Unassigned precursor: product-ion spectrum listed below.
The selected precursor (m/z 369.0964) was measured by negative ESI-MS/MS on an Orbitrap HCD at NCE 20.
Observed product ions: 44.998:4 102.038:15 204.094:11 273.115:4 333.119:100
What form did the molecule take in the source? [M+Cl]-. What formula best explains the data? C16H19FN4OS. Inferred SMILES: Cc1cc(C)n(-c2ccc(NC(=O)N3CCSCC3)cc2F)n1.
